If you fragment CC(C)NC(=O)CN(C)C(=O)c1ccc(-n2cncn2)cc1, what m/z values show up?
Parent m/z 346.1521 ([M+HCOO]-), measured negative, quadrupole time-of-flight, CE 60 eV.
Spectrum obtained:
140.0588  344; 143.0478  179; 144.0567  818 (C8H6N3-); 145.0402  148; 146.0486  170; 170.0361  148 (C9H4N3O-); 172.0516  1000 (C9H6N3O-); 186.0663  110 (C10H8N3O-)
CCS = 177.3
